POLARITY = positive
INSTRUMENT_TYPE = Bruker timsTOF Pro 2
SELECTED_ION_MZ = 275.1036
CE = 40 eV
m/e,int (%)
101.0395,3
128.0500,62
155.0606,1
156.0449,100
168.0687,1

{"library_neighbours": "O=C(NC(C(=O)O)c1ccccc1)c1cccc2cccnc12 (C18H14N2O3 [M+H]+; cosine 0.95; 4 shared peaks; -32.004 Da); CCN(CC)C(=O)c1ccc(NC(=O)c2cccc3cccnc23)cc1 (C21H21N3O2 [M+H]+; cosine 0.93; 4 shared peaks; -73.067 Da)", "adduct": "[M+H]+", "neutral_mass": "274.0954", "candidate_formulas": "C11H21ClF2OS (-2.4 ppm), C14H14N2O4 (+3.5 ppm), C12H16F2N2OS (+4.3 ppm), C8H15N6O3P (+7.3 ppm); 33 CHNOPSFCl formulas within 10 ppm", "formula": "C14H14N2O4", "precursor_ion": "C14H15N2O4+", "smiles": "CC(O)C(NC(=O)c1cccc2cccnc12)C(=O)O", "name": "(2R,3S)-3-hydroxy-2-[(quinolin-8-yl)formamido]butanoic acid"}
